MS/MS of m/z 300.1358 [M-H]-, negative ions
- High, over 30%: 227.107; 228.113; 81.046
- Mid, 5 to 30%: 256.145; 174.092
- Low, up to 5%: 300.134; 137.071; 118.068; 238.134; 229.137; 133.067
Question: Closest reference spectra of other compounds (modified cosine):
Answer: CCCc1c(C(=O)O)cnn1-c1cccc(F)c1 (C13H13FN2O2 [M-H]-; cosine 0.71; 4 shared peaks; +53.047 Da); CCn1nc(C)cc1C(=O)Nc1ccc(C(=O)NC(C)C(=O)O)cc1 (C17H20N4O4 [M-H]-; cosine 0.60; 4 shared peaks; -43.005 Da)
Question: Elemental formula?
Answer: C16H19N3O3
Question: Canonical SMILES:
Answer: CCN(Cc1ccc(C)cc1)C(=O)c1c(C(=O)O)cnn1C
Question: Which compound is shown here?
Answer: 5-{ethyl[(4-methylphenyl)methyl]carbamoyl}-1-methyl-1H-pyrazole-4-carboxylic acid
Question: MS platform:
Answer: Bruker timsTOF Pro 2
Question: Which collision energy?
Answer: stepped 20/40/60 eV
Question: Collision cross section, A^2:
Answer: 176.0
